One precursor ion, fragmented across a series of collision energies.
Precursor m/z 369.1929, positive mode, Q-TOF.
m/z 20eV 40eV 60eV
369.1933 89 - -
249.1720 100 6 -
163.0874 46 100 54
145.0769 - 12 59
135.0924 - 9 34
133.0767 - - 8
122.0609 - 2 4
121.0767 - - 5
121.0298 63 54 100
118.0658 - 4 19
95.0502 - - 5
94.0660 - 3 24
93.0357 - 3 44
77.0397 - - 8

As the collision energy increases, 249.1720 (C13H21N4O+) gives way to 121.0298 (C7H5O2+) as the dominant ion.
1. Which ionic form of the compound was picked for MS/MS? [M+H]+
2. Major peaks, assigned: 249.1720 C13H21N4O+, 163.0874 C9H11N2O+, 145.0769 C9H9N2+, 135.0924 C8H11N2+, 121.0298 C7H5O2+, 118.0658 C8H8N+, 94.0660 C6H8N+, 93.0357 C6H5O+
3. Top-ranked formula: C20H24N4O3
4. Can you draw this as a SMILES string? c1(C(C)C)nc(C)ncc1C(=O)N1CCN(C(=O)c2ccc(O)cc2)CC1
